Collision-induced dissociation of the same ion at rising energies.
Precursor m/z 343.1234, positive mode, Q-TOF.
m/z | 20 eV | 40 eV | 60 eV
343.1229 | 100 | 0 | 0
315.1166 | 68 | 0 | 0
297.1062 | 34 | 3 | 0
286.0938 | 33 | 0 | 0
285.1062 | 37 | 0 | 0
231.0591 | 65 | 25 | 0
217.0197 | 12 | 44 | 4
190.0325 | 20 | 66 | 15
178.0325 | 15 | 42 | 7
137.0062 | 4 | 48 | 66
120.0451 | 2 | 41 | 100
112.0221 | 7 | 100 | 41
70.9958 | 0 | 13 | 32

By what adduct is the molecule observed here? [M+H]+
Which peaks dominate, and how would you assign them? 217.0197 C9H5N4OS+, 178.0325 C9H8NOS+
Determine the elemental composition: C17H18N4O2S
Output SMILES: CCC1(Cn2cc(-c3csc(-c4ccccc4O)n3)nn2)COC1
